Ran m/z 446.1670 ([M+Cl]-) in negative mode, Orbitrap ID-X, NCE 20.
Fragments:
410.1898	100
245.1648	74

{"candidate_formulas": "C23H29N3O2S (-1.1 ppm), C23H26F5N (-2.3 ppm), C17H31ClF5NO2 (+3.0 ppm), C20H30FN3O3S (-3.9 ppm); 47 CHNOPSFCl formulas within 5 ppm", "formula": "C23H29N3O2S", "fragments": "410.1898 C23H28N3O2S-, 245.1648 C15H21N2O-", "smiles": "CSc1cccc(NC(=O)N2CCCC(C)(C(=O)NCc3ccc(C)cc3)C2)c1", "name": "3-METHYL-N3-[(4-METHYLPHENYL)METHYL]-N1-[3-(METHYLSULFANYL)PHENYL]PIPERIDINE-1,3-DICARBOXAMIDE"}
